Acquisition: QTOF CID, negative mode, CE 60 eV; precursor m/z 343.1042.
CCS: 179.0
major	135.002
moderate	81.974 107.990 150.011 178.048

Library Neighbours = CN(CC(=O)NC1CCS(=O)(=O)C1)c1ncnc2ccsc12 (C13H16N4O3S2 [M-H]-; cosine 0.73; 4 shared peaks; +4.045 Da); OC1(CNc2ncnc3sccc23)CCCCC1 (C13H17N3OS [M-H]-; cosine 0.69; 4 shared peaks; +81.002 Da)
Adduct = [M-H]-
Candidate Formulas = C12H21FO10 (-1.2 ppm), C12H12F4N8 (-1.8 ppm), C17H17FN4OS (+2.2 ppm), C12H17F5N4S (+6.0 ppm), C9H16ClF3N8O (+7.9 ppm); 80 CHNOPSFCl formulas within 10 ppm
Formula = C17H17FN4OS
Fragments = 135.002 C6H3N2S-
Smiles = CCN(CC(=O)NCc1ccc(F)cc1)c1ncnc2ccsc12
